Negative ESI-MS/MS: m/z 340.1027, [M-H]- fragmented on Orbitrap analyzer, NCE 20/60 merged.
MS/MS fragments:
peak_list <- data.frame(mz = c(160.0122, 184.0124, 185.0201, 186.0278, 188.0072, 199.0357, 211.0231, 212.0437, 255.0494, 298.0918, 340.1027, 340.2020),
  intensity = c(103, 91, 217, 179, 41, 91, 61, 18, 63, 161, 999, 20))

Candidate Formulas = C14H14F3N5O2 (+0.1 ppm), C14H22F3NOS2 (+1.4 ppm), C15H19NO8 (-3.2 ppm); 34 CHNOPSFCl formulas within 5 ppm
Formula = C14H14F3N5O2
Neutral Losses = C2H2O (ketene) to 298.0918
Rdbe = 9
Smiles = CC(=O)N1CCN(C(=O)c2cncc3[nH]c(C(F)(F)F)nc23)CC1
